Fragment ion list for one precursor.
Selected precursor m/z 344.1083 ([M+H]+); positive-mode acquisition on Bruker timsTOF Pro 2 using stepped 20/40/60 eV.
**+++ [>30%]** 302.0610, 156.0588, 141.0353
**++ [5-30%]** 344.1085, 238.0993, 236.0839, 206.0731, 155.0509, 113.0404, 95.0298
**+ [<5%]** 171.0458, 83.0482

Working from [M+H]+: M = 344.1083 - 1.0073 = 343.1010 Da.
With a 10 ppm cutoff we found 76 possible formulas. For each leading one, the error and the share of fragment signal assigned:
C22H14FNO2 +0.5 ppm, 100%
C15H14FN7S -1.5 ppm, 100%
C14H18FN3O4S +2.4 ppm, 100%
Coverage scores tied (C14H18FN3O4S, C22H14FNO2); formula set to C14H18FN3O4S (+2.4 ppm, RDBE 7).
Formulas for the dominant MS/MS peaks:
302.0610 C11H13FN3O4S+, loss of propene (C3H6)
155.0509 C8H8FO2+, loss of C6H11N3O2S
141.0353 C7H6FO2+, loss of C7H13N3O2S
113.0404 C6H6FO+, loss of C8H13N3O3S
95.0298 C6H4F+, loss of C8H15N3O4S
Rough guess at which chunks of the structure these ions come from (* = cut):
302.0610 *n1nccc1NS(=O)(=O)c1cc(OC)c(OC)cc1F
155.0509 *c1cc(OC)c(OC)cc1F
Taken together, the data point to COc1cc(F)c(S(=O)(=O)Nc2ccnn2C(C)C)cc1OC (C14H18FN3O4S).
